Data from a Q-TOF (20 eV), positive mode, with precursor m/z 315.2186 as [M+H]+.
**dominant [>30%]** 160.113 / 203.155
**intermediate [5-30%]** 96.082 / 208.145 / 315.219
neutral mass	314.2107
candidate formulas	C18H26N4O (+2.1 ppm), C8H24F2N10O (+3.4 ppm), C18H34S2 (+3.6 ppm), C8H27FN10S (-3.7 ppm), C15H30N4OS (-8.6 ppm); 13 CHNOPSFCl formulas within 10 ppm
formula	C18H26N4O
precursor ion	C18H27N4O+
fragments	208.145 C11H18N3O+; 203.155 C13H19N2+; 160.113 C11H14N+; 96.082 C6H10N+
smiles	c1(NC2CCN(Cc3nnc(C(C)C)o3)CC2)cccc(C)c1
name	N-(3-methylphenyl)-1-{[5-(propan-2-yl)-1,3,4-oxadiazol-2-yl]methyl}piperidin-4-amine
